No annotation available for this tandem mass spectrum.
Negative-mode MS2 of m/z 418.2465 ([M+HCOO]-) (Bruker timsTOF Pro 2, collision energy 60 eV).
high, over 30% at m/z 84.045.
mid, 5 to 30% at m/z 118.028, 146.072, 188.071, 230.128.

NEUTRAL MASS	373.2478
PRECURSOR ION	C21H32N5O4-
FRAGMENTS	230.128 C13H16N3O-; 146.072 C8H8N3-; 84.045 C4H6NO-
FORMULA	C20H31N5O2
RDBE	8
GROUPS	amide, urea, pyrrolidine, imidazole
SMILES	CN(C(=O)N1CC(CNC(=O)C2CC2)C(c2cncn2C)C1)C1CCCC1
